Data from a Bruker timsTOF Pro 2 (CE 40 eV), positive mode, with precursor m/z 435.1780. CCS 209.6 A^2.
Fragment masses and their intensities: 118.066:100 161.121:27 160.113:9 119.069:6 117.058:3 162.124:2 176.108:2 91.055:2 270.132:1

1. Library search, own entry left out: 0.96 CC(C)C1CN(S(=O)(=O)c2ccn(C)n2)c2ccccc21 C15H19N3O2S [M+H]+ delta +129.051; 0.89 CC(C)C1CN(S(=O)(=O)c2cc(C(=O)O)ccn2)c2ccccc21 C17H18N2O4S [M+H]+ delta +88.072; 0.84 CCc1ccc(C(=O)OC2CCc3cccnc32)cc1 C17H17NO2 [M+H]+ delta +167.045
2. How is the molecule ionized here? [M+H]+
3. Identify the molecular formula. C22H30N2O3S2
4. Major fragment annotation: 161.121 C11H15N+, 160.113 C11H14N+, 118.066 C8H8N+
5. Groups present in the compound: amide; aniline nitrogen; sulfonamide; benzene ring; thiophene
6. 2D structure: CC(C)C1CN(S(=O)(=O)c2ccc(CCNC(=O)C(C)(C)C)s2)c2ccccc21
